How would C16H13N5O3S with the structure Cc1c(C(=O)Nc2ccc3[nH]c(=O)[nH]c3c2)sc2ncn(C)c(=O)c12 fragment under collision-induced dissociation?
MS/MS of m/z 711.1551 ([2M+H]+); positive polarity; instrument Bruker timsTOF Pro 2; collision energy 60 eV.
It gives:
strong (>30%): 207.0223 [C9H7N2O2S+] 181.0430 [C8H9N2OS+]
medium (5-30%): 148.0491 [C7H6N3O+] 209.0230
